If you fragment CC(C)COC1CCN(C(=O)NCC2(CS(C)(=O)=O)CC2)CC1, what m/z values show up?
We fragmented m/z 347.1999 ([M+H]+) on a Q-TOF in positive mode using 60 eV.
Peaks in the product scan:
67.055 <9> [C5H7+];
81.001 <10> [CH5O2S+];
82.067 <6> [C5H8N+];
84.082 <100> [C5H10N+];
128.071 <6> [C6H10NO2+]
